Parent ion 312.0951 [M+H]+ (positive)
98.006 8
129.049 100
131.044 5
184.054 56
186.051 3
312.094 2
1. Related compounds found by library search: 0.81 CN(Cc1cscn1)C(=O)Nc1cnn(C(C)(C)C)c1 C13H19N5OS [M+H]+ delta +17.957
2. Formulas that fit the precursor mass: C12H17N5OS2 (+1.2 ppm), C12H20ClFNO3P (+8.0 ppm), C11H16ClF2N3O3 (+9.6 ppm); 50 CHNOPSFCl formulas within 10 ppm
3. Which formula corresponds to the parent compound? C12H17N5OS2
4. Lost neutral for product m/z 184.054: C5H8N2S
5. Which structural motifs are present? urea, thiazole
6. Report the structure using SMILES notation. CN(Cc1cscn1)C(=O)Nc1nnc(C(C)(C)C)s1
7. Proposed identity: 1-(5-tert-butyl-1,3,4-thiadiazol-2-yl)-3-methyl-3-[(1,3-thiazol-4-yl)methyl]urea
8. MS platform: Bruker timsTOF Pro 2
9. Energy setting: 20 eV
10. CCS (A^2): 171.4
